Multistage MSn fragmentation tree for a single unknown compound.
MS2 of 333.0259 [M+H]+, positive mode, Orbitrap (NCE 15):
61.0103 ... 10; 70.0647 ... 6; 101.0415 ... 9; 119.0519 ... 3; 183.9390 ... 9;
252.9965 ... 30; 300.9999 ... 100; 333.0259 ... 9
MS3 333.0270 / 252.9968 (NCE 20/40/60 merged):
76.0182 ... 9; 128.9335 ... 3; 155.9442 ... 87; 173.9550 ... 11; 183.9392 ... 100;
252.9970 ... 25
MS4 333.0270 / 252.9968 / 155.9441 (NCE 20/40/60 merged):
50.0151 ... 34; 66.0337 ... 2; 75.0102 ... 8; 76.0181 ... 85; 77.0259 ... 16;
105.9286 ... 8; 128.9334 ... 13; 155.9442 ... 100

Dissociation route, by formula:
C12H18BrN2O2S+, minus C2H8OS gives C10H10BrN2O+, minus C5H7NO gives C5H3BrN+
Q: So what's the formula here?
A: C12H17BrN2O2S
Q: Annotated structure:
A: COC(CCSC)CNC(=O)c1cncc(Br)c1
